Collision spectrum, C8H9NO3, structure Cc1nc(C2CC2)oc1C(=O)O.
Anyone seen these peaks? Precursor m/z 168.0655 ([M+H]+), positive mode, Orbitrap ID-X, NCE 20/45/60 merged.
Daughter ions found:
- <5%: 69.0332, 94.0649 [C6H8N+]
- 5-30%: 42.0337, 55.0540, 68.0492 [C4H6N+], 124.0756 [C7H10NO+]
- >30%: 168.0656 [C8H10NO3+]
